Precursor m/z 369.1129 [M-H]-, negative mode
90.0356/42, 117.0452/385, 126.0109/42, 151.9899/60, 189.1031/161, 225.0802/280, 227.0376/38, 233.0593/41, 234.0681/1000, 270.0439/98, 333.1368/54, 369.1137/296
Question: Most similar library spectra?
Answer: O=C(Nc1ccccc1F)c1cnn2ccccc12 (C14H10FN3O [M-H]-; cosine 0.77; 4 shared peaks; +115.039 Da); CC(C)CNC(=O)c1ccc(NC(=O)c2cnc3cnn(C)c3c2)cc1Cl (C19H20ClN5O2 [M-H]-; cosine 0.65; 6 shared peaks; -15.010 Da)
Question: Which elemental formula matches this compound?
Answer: C19H19ClN4O2
Question: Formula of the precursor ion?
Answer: C19H18ClN4O2-
Question: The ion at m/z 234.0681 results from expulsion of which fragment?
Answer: C5H10ClNO
Question: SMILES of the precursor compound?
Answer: CC(C)CNC(=O)c1ccc(NC(=O)c2cnc3cc[nH]c3c2)cc1Cl
Question: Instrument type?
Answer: Bruker timsTOF Pro 2
Question: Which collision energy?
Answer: 40 eV
Question: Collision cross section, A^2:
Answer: 198.9
